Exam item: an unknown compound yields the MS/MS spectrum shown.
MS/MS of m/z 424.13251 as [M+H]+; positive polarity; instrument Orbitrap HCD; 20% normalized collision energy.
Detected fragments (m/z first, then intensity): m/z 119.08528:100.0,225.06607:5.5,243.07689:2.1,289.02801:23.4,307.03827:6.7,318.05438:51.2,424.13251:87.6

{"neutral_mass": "423.1253", "formula": "C22H21N3O4S", "rdbe": "14", "smiles": "Cc1ccc(CNS(=O)(=O)c2ccc3c(c2)C(=O)N(C)c2ncccc2O3)cc1C"}
